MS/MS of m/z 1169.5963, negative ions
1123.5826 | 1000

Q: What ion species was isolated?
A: [M+HCOO]-
Q: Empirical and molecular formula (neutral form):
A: C54H92O24
Q: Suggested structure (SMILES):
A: CC12CCC(C(C)CCC(OC3OC(COC4OC(CO)C(O)C(O)C4O)C(O)C(O)C3O)C(C)(C)O)C1(C)CC(O)C1(C)C3CCC(OC4OC(COC5OC(CO)C(O)C(O)C5O)C(O)C(O)C4O)C(C)(C)C3=CCC12
Q: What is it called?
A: Mogroside IV-A
Q: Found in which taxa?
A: Siraitia grosvenorii
Q: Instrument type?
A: Orbitrap ID-X
Q: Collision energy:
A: 20% (normalized)
